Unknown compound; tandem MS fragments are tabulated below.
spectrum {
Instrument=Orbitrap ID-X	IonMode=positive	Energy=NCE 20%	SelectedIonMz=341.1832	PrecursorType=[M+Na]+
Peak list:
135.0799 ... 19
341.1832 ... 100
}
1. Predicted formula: C18H26N2O3
2. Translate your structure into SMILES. CCOc1ccccc1CNC(=O)CN1CCCCCCC1=O
